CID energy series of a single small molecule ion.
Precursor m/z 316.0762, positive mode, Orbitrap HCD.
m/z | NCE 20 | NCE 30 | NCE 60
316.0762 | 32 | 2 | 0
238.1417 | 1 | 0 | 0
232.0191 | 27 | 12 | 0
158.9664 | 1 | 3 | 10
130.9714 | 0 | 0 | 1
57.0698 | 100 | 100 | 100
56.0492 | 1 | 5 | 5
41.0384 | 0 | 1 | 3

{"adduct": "[M+H]+", "formula": "C14H18ClNO3S", "smiles": "CC(C)(C)C(=O)N1CC(S(=O)(=O)c2ccc(Cl)cc2)C1"}
